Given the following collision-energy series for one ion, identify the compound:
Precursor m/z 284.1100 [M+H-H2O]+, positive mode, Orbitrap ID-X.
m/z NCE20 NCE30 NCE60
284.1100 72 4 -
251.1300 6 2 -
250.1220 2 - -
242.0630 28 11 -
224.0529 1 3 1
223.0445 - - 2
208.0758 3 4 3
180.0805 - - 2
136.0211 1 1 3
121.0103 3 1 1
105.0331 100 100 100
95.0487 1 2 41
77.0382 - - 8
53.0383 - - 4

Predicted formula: C17H19NO2S
Inferred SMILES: CC(C)n1cccc(C(O)CC(=O)c2ccccc2)c1=S
